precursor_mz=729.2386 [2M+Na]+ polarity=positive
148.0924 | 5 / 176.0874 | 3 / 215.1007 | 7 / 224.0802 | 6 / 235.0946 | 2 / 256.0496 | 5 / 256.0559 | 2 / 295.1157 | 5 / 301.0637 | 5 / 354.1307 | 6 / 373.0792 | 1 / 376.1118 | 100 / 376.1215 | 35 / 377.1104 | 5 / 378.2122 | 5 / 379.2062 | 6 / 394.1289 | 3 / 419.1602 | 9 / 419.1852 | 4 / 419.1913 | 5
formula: C18H18F3NO3
rdbe: 9
smiles: O=C(NC1CCC(O)CC1)c1ccc(-c2cccc(C(F)(F)F)c2)o1
instrument: Bruker timsTOF Pro 2
collision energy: 60 eV
ccs: 266.2
